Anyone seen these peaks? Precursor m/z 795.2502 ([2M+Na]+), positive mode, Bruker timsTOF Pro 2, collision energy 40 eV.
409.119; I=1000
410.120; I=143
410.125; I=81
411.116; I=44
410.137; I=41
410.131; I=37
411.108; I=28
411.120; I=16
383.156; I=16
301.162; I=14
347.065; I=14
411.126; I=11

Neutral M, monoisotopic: 386.1300
Molecular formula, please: C20H22N2O4S
